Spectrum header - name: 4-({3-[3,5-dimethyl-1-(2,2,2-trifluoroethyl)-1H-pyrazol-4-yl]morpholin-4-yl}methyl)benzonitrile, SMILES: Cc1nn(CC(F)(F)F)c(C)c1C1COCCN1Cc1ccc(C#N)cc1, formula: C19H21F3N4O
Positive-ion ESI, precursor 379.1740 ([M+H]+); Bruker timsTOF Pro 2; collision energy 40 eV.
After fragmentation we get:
peak_mz = 89.039 116.050 130.066 131.063 159.092 191.080 205.095 220.082 221.091
Intensity = 0.04 1.00 0.06 0.03 0.19 0.04 0.36 0.09 0.35
label = - [C8H6N+] - - [C10H11N2+] [C8H10F3N2+] [C9H12F3N2+] [C9H11F3N2O+] [C9H12F3N2O+]
